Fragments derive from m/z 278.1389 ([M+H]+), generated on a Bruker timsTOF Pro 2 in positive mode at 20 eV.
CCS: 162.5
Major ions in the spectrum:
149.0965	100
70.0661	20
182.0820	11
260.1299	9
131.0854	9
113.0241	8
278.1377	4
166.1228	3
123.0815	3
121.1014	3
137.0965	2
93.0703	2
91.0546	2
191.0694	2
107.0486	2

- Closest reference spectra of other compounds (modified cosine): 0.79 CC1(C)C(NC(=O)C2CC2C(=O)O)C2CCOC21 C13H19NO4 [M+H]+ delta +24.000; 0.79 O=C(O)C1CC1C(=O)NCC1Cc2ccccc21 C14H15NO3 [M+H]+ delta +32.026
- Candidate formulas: C15H19NO4 (+0.8 ppm), C12H20FNO5 (-3.3 ppm), C10H20ClN5O2 (+3.9 ppm), C16H15N5 (-4.0 ppm); 15 CHNOPSFCl formulas within 10 ppm
- Write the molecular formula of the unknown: C15H19NO4
- What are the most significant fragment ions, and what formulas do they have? 260.1299 C15H18NO3+; 182.0820 C9H12NO3+; 149.0965 C10H13O+; 131.0854 C10H11+; 70.0661 C4H8N+
- What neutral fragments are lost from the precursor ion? H2O (water) to 260.1299
- Are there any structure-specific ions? 70.0661 = pyrrolinium (proline/pyrrolidine immonium)
- Which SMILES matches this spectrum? CCc1ccc(C2CCCN2C(=O)C2CC2C(=O)O)o1
